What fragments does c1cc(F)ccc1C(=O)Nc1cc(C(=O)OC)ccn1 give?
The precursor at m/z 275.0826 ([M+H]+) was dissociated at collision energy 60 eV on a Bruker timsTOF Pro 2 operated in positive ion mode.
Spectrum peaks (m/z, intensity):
95.0299	100	C6H4F+
123.0269	24
75.0239	23
74.0160	11
76.0193	3
93.0220	2
Collision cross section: 161.5
